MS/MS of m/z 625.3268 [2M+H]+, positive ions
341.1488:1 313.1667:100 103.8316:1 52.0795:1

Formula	C17H20N4O2
Precursor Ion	C34H41N8O4+
Fragments	313.1667 C17H21N4O2+
Instrument	Bruker timsTOF Pro 2
Collision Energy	20 eV
Ccs	238.9
